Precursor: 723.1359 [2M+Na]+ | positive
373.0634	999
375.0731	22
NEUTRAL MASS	350.0737
FORMULA	C16H15FN2O4S
INSTRUMENT	Bruker timsTOF Pro 2
COLLISION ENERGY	40 eV
CCS	235.5
